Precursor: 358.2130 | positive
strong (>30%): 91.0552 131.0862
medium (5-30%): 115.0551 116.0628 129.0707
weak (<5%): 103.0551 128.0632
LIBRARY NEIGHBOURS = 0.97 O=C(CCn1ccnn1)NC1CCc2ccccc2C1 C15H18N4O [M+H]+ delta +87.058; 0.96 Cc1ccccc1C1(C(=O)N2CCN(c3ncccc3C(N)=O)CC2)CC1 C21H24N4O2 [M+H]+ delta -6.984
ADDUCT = [M+H]+
CANDIDATE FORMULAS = C11H29FN7O3P (+1.0 ppm), C20H27N3O3 (+1.3 ppm), C13H24FN9O2 (+5.7 ppm), C15H33F2N3S2 (-7.5 ppm); 40 CHNOPSFCl formulas within 10 ppm
FORMULA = C20H27N3O3
FRAGMENTS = 131.0862 C10H11+, 129.0707 C10H9+, 128.0632 C10H8+, 116.0628 C9H8+, 115.0551 C9H7+, 103.0551 C8H7+, 91.0552 C7H7+
SMILES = COCCN1C(=O)NC2CN(C(=O)C3(c4ccccc4C)CC3)CCC21
INSTRUMENT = Bruker timsTOF Pro 2
COLLISION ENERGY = 60 eV
CCS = 178.1
